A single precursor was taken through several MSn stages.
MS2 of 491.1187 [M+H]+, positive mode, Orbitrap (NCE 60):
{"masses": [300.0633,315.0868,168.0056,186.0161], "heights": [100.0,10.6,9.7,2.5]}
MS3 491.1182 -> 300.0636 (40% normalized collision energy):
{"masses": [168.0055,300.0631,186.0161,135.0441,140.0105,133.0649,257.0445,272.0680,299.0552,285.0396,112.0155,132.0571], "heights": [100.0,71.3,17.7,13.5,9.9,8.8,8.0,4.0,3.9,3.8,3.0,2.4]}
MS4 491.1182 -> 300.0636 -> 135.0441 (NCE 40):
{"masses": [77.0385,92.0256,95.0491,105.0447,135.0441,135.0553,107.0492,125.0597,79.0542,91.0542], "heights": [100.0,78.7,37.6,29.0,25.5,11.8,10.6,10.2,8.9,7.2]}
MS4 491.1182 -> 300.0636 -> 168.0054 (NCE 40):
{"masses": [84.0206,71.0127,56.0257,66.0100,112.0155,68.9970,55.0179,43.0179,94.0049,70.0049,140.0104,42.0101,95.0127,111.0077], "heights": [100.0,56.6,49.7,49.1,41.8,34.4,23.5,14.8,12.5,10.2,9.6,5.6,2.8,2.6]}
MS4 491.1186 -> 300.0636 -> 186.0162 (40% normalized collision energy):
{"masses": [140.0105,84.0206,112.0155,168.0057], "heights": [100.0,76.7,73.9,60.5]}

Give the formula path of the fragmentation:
C23H23O12+ -(C7H11O6)-> C16H12O6+
Assigned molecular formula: C23H22O12. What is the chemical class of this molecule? Flavonoids / Flavonoid glycosides. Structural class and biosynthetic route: Shikimates and Phenylpropanoids; Flavonoids. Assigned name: Comanthoside B. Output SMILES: O(C)c1c(OC2OC(C(=O)O)C(O)C(O)C2O)cc2oc(-c3ccc(OC)cc3)cc(=O)c2c1O.
